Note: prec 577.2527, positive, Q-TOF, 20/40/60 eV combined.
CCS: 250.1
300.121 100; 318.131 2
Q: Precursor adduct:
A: [2M+Na]+
Q: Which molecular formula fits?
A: C15H19NO4
